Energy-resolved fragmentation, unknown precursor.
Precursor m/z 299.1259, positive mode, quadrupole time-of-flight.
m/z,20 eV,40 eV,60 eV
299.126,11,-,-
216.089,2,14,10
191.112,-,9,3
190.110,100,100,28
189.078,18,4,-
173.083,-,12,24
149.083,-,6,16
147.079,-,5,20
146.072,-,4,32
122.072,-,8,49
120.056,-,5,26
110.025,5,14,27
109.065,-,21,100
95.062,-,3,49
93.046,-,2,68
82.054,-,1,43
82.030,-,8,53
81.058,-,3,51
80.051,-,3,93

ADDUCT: [M+H]+
FRAGMENTS: 216.089 C10H10N5O+, 190.110 C9H12N5+, 189.078 C9H9N4O+, 173.083 C9H9N4+, 149.083 C7H9N4+, 122.072 C6H8N3+, 120.056 C6H6N3+, 110.025 C5H4NO2+
FORMULA: C14H14N6O2
SMILES: Cc1ccc(-n2nc(C)cc2NC(=O)Cc2ccon2)nn1
